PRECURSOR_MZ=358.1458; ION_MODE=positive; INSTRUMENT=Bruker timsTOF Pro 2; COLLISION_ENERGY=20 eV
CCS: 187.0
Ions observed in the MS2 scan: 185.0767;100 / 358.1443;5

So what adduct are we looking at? [M+H]+
Possible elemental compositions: C15H23F4NO2S (-0.1 ppm), C20H20FNO4 (+2.5 ppm), C13H23N7OS2 (-5.7 ppm), C13H25F2N3O2S2 (+8.1 ppm); 69 CHNOPSFCl formulas within 10 ppm
Q: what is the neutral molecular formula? C20H20FNO4
Parent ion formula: C20H21FNO4+
What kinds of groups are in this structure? carboxylic acid; amide; benzene ring; aryl fluoride
Compound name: rac-(2R,3R,5R)-5-{[(3-fluorophenyl)(phenyl)methyl]carbamoyl}-3-methyloxolane-2-carboxylic acid
Structure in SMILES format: CC1CC(C(=O)NC(c2ccccc2)c2cccc(F)c2)OC1C(=O)O
